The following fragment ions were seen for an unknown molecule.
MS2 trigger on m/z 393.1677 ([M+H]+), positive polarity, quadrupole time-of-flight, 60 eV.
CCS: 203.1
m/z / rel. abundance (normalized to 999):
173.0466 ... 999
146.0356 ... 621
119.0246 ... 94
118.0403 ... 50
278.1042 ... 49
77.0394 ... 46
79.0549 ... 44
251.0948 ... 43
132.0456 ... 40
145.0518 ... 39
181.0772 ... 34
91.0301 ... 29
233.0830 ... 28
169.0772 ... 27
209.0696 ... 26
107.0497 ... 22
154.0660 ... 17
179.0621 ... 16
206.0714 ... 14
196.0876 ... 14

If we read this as [M+H]+, the neutral should be 393.1677 - 1.0073 = 392.1604 Da.
127 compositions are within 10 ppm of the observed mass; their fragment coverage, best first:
C20H20N6O3 +1.9 ppm, 100%
C11H22FN10O3P +1.6 ppm, 99%
C18H25N4O4P -2.3 ppm, 99%
C19H25ClN4O3 -2.8 ppm, 98%
C17H21FN6O4 -1.0 ppm, 97%
Fragment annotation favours C20H20N6O3, with a +1.9 ppm error and RDBE of 14.
Fragments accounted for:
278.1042 C15H12N5O+, loss of C5H9NO2
173.0466 C8H5N4O+, loss of C12H16N2O2
132.0456 C8H6NO+, loss of C12H15N5O2
119.0246 C6H3N2O+, loss of C14H18N4O2
77.0394 C6H5+, loss of C14H16N6O3; phenyl
Fragments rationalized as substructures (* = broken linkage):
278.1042 *c1cc(NC(=O)c2ccc(-n3cncn3)nc2)ccc1C
173.0466 *C(=O)c1ccc(-n2cncn2)nc1
119.0246 *NC(=O)c1ccc(*)nc1
Final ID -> Cc1ccc(NC(=O)c2ccc(-n3cncn3)nc2)cc1C(=O)N1CCOCC1 | C20H20N6O3
